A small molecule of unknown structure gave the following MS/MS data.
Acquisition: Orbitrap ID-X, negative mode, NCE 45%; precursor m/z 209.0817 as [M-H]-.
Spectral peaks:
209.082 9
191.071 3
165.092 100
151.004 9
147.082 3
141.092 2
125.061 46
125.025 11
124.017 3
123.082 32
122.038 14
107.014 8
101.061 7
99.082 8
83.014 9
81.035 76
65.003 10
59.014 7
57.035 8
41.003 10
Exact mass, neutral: 210.0892. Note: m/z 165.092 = C10H13O2-. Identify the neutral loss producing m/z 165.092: CO2. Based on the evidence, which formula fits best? C11H14O4. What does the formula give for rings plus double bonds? 5. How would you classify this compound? Carbonyl compounds. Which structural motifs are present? ketone; phenol; benzene ring. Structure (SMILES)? CC(C)CC(=O)c1c(O)cc(O)cc1O. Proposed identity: phlorisovalerophenone.
